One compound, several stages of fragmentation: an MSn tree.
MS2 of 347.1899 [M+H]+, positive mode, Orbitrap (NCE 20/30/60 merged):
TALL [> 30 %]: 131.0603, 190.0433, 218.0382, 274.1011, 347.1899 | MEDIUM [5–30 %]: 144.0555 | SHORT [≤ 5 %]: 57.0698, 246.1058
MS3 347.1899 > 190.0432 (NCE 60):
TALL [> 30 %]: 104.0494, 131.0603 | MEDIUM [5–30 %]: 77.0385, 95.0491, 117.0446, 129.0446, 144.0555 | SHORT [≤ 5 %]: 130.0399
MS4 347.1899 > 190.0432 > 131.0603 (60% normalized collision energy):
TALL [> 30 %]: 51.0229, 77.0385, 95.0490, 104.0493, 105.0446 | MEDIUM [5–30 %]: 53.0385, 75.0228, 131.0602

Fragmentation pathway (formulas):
C18H27N4OS+ -(C9H19NO)-> C9H8N3S+ -(CHNS)-> C8H7N2+
What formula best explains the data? C18H26N4OS. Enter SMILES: CCCCNc1nc(SCC(=O)NC(C)CC)nc2ccccc12.
